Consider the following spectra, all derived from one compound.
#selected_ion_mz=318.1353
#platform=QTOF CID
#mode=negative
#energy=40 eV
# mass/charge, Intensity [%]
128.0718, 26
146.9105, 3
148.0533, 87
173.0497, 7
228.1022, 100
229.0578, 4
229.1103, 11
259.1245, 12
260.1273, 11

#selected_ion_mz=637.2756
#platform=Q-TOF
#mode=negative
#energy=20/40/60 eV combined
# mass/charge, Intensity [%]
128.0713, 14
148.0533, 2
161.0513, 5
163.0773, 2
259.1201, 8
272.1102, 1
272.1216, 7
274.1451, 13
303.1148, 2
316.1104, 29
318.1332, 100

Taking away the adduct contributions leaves 319.1426 from 318.1353 as [M-H]-; 319.1414 from 637.2756 as [2M-H]-.
1. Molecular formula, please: C17H21NO5
2. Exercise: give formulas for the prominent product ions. from the [M-H]- precursor, 259.1245 C15H17NO3-, 173.0497 C10H7NO2-, 148.0533 C9H8O2-, 128.0718 C6H10NO2-
3. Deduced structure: COc1ccc2c(c1)CC(C(=O)N1CCCC(C(=O)O)C1)CO2
